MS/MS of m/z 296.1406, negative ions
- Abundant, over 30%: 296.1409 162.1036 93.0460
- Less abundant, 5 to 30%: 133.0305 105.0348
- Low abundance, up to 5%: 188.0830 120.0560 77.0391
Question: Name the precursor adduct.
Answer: [M-H]-
Question: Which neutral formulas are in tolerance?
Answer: C17H19N3O2 (+0.5 ppm), C10H19N9S (-1.8 ppm), C9H23N5O4S (+2.7 ppm), C16H24ClNO2 (-5.7 ppm), C10H24FN5S2 (+7.3 ppm); 23 CHNOPSFCl formulas within 10 ppm
Question: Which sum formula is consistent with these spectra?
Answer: C17H19N3O2
Question: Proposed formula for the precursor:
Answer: C17H18N3O2-
Question: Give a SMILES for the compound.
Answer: Cc1ccnc(C(NC(=O)Cc2ccc(O)cc2)C2CC2)n1
Question: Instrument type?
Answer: Bruker timsTOF Pro 2
Question: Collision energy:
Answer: stepped 20/40/60 eV
Question: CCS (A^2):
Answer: 172.8
